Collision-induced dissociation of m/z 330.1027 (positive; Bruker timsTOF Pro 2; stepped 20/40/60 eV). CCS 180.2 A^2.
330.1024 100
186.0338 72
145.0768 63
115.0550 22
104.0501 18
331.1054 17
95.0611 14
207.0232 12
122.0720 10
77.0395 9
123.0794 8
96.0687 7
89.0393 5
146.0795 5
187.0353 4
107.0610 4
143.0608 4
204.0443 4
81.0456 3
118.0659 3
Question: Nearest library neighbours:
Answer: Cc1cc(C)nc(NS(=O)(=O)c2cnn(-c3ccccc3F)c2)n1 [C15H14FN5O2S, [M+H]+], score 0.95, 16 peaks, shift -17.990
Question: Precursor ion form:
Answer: [M+H]+
Question: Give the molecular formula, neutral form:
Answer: C15H15N5O2S
Question: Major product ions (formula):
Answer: 207.0232 C9H7N2O2S+; 145.0768 C9H9N2+; 95.0611 C5H7N2+
Question: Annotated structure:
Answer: Cc1cc(C)nc(NS(=O)(=O)c2cnn(-c3ccccc3)c2)n1
